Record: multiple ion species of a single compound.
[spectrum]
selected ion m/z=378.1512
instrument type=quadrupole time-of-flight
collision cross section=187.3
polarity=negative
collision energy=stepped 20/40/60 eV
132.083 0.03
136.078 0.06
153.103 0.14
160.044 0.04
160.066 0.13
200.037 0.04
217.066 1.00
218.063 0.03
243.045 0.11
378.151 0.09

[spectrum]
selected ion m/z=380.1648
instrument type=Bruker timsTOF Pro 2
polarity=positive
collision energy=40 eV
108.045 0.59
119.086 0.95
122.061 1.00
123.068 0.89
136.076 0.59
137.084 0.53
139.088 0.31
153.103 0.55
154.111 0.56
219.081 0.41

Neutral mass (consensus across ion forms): 379.1585 from 378.1512 as [M-H]-, 379.1575 from 380.1648 as [M+H]+
Top-ranked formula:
C18H25N3O4S
Major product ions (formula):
from the [M+H]+ precursor, 136.076 C8H10NO+; 123.068 C7H9NO+; 122.061 C7H8NO+; 119.086 C9H11+; 108.045 C6H6NO+
Proposed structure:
CCc1cccc(CNC(=O)N2CC3(C2)C(C(=O)NC)CCS3(=O)=O)c1
